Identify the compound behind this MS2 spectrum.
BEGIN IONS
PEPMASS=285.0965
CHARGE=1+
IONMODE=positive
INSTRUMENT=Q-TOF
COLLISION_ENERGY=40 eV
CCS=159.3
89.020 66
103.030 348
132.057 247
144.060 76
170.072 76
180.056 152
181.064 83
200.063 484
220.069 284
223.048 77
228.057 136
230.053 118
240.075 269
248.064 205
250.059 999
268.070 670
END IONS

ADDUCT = [M+H]+
NEUTRAL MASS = 284.0885
PRECURSOR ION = C12H12F3N4O+
FRAGMENTS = 268.070 C12H9F3N3O+; 250.059 C12H7F3N3+; 240.075 C11H9F3N3+
NEUTRAL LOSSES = H3N (ammonia) to 268.070; CH3NO (formamide (or NH3 + CO)) to 240.075
FORMULA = C12H11F3N4O
RDBE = 8
GROUPS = amide, aniline nitrogen, nitrile, pyridine, pyrrolidine, trifluoromethyl
SMILES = N#Cc1ccnc(N2CC(C(N)=O)C(C(F)(F)F)C2)c1
